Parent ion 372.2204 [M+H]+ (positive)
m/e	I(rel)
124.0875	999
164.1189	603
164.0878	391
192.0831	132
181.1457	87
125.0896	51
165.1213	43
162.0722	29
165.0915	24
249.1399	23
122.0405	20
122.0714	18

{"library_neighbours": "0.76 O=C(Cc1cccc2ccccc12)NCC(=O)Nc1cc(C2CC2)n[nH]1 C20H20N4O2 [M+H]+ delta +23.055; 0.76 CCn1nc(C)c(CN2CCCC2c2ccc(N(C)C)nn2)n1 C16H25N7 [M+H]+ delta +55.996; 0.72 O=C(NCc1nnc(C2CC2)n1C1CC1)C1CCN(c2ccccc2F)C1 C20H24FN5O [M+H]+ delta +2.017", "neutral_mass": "371.2121", "candidate_formulas": "C20H26FN5O (+2.7 ppm), C12H30FN7O3S (+4.4 ppm), C15H26F5N5 (+6.2 ppm), C16H35Cl2N3O2 (+6.7 ppm), C14H31ClFN5O3 (+8.6 ppm); 40 CHNOPSFCl formulas within 10 ppm", "formula": "C20H26FN5O", "precursor_ion": "C20H27FN5O+", "name": "1-(2-fluorophenyl)-N-(2-{5H,6H,7H,8H-[1,2,4]triazolo[4,3-a]pyridin-3-yl}propan-2-yl)pyrrolidine-3-carboxamide", "smiles": "CC(C)(NC(=O)C1CCN(c2ccccc2F)C1)c1nnc2n1CCCC2", "instrument": "Bruker timsTOF Pro 2", "collision_energy": "40 eV", "ccs": "185.9"}
